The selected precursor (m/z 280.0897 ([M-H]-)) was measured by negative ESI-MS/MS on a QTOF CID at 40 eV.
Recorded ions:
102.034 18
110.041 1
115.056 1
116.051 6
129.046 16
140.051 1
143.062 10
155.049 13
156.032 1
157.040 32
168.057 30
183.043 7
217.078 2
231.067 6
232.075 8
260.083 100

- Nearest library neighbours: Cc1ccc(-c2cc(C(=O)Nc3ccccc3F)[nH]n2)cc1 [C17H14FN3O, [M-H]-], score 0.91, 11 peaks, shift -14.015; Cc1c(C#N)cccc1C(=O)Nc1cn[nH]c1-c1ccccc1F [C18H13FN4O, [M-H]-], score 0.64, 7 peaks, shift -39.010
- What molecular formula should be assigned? C16H12FN3O
- Which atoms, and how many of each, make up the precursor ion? C16H11FN3O-
- Observed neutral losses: FH (hydrogen fluoride) to 260.083
- Structural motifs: amide; benzene ring; pyrazole; aryl fluoride
- Candidate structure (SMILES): O=C(Nc1ccccc1F)c1cc(-c2ccccc2)[nH]n1
